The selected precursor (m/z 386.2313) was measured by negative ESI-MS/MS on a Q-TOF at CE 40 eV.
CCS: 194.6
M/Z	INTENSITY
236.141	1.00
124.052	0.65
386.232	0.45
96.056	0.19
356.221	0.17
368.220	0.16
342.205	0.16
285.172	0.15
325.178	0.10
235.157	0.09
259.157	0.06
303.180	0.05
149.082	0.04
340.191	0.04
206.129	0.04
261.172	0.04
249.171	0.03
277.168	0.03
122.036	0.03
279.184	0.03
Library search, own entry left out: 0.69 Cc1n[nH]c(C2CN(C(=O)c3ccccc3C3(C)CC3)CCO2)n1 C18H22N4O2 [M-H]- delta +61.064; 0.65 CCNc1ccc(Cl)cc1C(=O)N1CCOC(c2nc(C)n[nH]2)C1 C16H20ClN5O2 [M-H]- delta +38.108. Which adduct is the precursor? [M-H]-. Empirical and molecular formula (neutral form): C19H29N7O2. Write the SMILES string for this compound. Cc1n[nH]c(C2CN(c3cc(NC4CCCOC4C(C)C)ncn3)CCO2)n1. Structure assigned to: 6-[2-(3-methyl-1H-1,2,4-triazol-5-yl)morpholin-4-yl]-N-[2-(propan-2-yl)oxan-3-yl]pyrimidin-4-amine.
